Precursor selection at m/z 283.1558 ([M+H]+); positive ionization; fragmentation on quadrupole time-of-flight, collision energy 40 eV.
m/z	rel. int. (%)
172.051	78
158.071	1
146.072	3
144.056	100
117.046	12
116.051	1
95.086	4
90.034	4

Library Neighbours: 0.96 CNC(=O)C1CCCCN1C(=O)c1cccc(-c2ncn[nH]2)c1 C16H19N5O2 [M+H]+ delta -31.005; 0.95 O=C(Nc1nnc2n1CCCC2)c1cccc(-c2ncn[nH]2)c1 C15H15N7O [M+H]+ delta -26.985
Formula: C16H18N4O
Fragments: 172.051 C9H6N3O+, 144.056 C8H6N3+, 90.034 C6H4N+
Groups: amide; benzene ring; pyrrolidine
Smiles: O=C(c1cccc(-c2ncn[nH]2)c1)N1CCCC1C1CC1
